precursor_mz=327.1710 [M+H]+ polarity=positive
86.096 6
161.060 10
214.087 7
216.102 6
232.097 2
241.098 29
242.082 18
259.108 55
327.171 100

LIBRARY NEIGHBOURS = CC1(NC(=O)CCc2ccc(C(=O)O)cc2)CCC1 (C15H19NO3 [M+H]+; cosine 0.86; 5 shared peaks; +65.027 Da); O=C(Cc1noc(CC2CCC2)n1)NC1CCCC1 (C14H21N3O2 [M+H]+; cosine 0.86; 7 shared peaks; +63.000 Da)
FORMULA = C19H22N2O3
RDBE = 10
SMILES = CC1Cc2cc(-c3cc(CC(=O)NC4CCCC4)no3)ccc2O1
INSTRUMENT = Orbitrap ID-X
COLLISION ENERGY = NCE 20%
